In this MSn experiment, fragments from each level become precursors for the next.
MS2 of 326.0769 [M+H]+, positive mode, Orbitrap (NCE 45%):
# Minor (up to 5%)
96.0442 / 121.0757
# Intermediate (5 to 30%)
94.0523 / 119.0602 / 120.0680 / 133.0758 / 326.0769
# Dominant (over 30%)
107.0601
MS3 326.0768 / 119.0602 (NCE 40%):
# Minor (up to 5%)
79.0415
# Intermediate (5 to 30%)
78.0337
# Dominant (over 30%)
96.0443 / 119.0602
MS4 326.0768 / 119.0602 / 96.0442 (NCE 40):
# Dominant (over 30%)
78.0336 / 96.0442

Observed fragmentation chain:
C14H14F2N3O2S+, minus C7H7F2NO2S gives C7H7N2+
Molecular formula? C14H13F2N3O2S
Structure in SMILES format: O=S(=O)(NC1CN(c2ccccn2)C1)c1cc(F)cc(F)c1
Identify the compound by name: 3,5-difluoro-N-[1-(pyridin-2-yl)azetidin-3-yl]benzene-1-sulfonamide
